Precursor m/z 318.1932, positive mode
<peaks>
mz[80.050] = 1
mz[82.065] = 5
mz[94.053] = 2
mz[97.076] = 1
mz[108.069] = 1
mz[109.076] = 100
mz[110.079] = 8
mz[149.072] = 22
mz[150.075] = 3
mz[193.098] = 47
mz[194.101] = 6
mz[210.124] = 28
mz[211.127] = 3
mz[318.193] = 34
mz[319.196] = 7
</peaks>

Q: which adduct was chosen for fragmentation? [M+H]+. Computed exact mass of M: 317.1852. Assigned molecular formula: C16H23N5O2. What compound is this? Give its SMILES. CCc1nc(CNC(=O)c2nn(C)c3c2CC(C)OC3C)c[nH]1. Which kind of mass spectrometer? Bruker timsTOF Pro 2. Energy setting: 20/40/60 eV combined. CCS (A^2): 182.8.
